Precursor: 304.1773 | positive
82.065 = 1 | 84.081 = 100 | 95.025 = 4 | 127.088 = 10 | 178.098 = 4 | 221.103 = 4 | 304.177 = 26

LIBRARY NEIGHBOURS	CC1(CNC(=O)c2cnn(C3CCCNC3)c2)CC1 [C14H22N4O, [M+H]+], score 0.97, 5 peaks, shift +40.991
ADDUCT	[M+H]+
NEUTRAL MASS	303.1695
FORMULA	C15H21N5O2
PRECURSOR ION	C15H22N5O2+
FRAGMENTS	221.103 C10H13N4O2+; 178.098 C9H12N3O+; 127.088 C6H11N2O+; 95.025 C4H3N2O+; 84.081 C5H10N+
SMILES	Cc1cc(CN(C)C(=O)c2ccn(C3CCCNC3)n2)no1
INSTRUMENT	Bruker timsTOF Pro 2
COLLISION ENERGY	20/40/60 eV combined
CCS	170.6
